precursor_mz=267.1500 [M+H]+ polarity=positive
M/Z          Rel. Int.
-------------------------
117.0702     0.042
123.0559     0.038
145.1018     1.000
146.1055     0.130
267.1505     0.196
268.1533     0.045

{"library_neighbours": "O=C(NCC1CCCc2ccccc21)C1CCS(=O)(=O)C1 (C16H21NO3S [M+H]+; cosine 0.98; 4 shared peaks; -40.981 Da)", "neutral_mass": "266.1419", "formula": "C17H18N2O", "fragments": "145.1018 C11H13+, 123.0559 C6H7N2O+, 117.0702 C9H9+", "rdbe": "10", "smiles": "O=C(NCC1CCCc2ccccc21)c1ccccn1", "instrument": "Bruker timsTOF Pro 2", "collision_energy": "20 eV", "ccs": "163.5"}
